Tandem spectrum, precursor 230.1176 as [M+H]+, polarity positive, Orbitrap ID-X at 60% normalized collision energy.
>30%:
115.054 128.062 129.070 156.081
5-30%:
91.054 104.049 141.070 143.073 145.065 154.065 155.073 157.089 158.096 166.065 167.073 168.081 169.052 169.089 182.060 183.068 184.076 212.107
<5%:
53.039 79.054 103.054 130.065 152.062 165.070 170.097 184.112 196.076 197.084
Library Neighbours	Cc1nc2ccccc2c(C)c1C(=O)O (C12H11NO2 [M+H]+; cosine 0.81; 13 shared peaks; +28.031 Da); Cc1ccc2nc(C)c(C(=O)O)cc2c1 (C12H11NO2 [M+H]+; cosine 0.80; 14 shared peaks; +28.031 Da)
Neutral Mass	229.1103
Formula	C14H15NO2
Fragments	184.076 C12H10NO+; 183.068 C12H9NO+; 182.060 C12H8NO+; 157.089 C11H11N+; 156.081 C11H10N+; 155.073 C11H9N+; 154.065 C11H8N+; 143.073 C10H9N+
Rdbe	8
Smiles	CCn1cc(-c2ccccc2)c(C(=O)O)c1C
